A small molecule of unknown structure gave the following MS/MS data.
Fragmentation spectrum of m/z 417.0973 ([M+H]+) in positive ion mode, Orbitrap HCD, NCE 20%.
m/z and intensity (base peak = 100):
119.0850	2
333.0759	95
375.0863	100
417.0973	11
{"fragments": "375.0863 C22H15O6+, 333.0759 C20H13O5+", "neutral_losses": "C2H2O (ketene) to 375.0863", "formula": "C24H16O7", "smiles": "c1(OC(C)=O)ccc2c(c1)Oc1cc(OC(C)=O)ccc1C21OC(=O)c2ccccc21", "name": "Fluorescein diacetate"}
